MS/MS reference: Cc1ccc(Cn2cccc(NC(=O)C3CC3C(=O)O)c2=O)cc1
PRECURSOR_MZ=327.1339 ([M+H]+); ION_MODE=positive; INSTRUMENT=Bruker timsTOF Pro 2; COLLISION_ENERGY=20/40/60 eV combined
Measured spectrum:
ms2 = [(327.134, 5, "C18H19N2O4+"), (309.125, 8, "C18H17N2O3+"), (215.119, 22, "C13H15N2O+"), (113.024, 4, "C5H5O3+"), (105.070, 100, "C8H9+"), (103.055, 7, "C8H7+"), (79.054, 9, "C6H7+"), (77.039, 9, "C6H5+")]
